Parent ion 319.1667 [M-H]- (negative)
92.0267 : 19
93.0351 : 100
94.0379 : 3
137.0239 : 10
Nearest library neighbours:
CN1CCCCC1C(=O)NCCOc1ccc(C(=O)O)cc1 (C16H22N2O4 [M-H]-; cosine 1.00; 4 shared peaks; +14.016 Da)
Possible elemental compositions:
C17H24N2O4 (+1.2 ppm), C12H24F4N2O3 (+5.2 ppm), C7H23ClF2N10 (-7.5 ppm), C17H25ClN4 (-8.7 ppm), C13H20N8O2 (+9.5 ppm); 26 CHNOPSFCl formulas within 10 ppm
Based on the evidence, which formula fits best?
C17H24N2O4
Precursor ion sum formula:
C17H23N2O4-
Peak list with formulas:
137.0239 C7H5O3-; 93.0351 C6H5O-; 92.0267 C6H4O-
Inferred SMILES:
CCCN1CCCC1C(=O)NCCOc1ccc(C(=O)O)cc1
MS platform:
Bruker timsTOF Pro 2
Which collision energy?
40 eV
Collision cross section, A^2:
176.4
